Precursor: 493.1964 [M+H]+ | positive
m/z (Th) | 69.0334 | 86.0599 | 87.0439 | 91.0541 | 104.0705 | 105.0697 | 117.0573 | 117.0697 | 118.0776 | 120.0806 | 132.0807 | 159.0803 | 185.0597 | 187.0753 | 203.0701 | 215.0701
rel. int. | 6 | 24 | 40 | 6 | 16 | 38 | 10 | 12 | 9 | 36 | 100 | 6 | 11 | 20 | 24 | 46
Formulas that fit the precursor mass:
C30H33ClO2S (+0.3 ppm), C27H28N2O7 (-1.1 ppm), C14H26F5N10O2P (-1.4 ppm), C17H37N2O10PS (-3.1 ppm), C23H35F2O5PS (-4.0 ppm); 161 CHNOPSFCl formulas within 5 ppm
Q: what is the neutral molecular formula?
C27H28N2O7
Give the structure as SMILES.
O=C(O)CCCNC(=O)C(Cc1ccccc1)NC(=O)COc1ccc2c3c(c(=O)oc2c1)CCC3
Instrument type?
Orbitrap ID-X
Energy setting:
NCE 60%
